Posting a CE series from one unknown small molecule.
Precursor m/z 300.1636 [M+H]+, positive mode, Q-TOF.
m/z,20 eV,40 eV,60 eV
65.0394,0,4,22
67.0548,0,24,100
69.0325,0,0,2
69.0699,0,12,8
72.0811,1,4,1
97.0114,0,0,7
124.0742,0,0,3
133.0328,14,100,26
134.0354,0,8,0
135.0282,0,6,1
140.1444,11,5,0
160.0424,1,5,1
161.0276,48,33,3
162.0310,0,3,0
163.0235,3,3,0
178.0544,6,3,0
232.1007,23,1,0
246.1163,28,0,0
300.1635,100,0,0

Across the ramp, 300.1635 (C15H26NO3S+) is the base peak at the low end and 67.0548 (C5H7+) at the high end.
1. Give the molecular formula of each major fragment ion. 246.1163 C11H20NO3S+; 232.1007 C10H18NO3S+; 161.0276 C6H9O3S+; 140.1444 C9H18N+; 133.0328 C5H9O2S+; 69.0699 C5H9+; 67.0548 C5H7+; 65.0394 C5H5+
2. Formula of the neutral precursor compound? C15H25NO3S
3. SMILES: O=C(C1CCS(=O)(=O)CC1)N(CC1CCC1)CC1CC1
